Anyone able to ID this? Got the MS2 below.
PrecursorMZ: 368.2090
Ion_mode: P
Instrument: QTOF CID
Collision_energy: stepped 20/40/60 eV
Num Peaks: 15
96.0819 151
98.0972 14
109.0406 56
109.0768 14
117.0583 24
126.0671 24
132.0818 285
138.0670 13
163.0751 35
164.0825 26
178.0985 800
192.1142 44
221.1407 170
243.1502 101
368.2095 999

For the [M+H]+ case the neutral comes to 368.2090 - 1.0073 = 367.2017 Da.
35 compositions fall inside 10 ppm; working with C20H25N5O2 (+2.4 ppm; RDBE 11).
How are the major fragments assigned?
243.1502 C15H19N2O+, loss of C5H7N3O
221.1407 C11H17N4O+, loss of C9H9NO
192.1142 C10H14N3O+, loss of C10H12N2O
178.0985 C9H12N3O+, loss of C11H14N2O
132.0818 C9H10N+, loss of C11H16N4O2
109.0406 C5H5N2O+, loss of C15H21N3O
96.0819 C6H10N+, loss of C14H16N4O2
Pieces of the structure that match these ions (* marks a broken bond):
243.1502 *C1CCN(CC(=O)N2CCc3ccccc32)CC1
221.1407 *CN1CCC(Nc2nccc(OC)n2)CC1
192.1142 *CCC(CC*)Nc1nccc(OC)n1
109.0406 *c1nccc(OC)n1
Assigned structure COc1ccnc(NC2CCN(CC(=O)N3CCc4ccccc43)CC2)n1; molecular formula C20H25N5O2.
